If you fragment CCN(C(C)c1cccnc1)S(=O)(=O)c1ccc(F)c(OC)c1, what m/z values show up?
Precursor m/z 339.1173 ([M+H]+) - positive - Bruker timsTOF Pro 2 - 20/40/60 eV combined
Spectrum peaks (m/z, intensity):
tall (> 30 %): 339.118 135.092 108.081 106.066. medium (5–30 %): 149.108 121.077 118.066 107.074 94.066 93.058 80.050. short (≤ 5 %): 79.042.
Ion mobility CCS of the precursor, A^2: 178.7
